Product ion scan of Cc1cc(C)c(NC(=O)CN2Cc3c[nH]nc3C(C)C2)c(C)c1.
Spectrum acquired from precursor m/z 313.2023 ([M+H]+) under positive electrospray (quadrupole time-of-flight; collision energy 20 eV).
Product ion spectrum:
# DOMINANT (over 30%)
313.2026 150.1029
# INTERMEDIATE (5 to 30%)
205.1338 138.1030
# MINOR (up to 5%)
148.1123 121.0763
CCS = 181.8
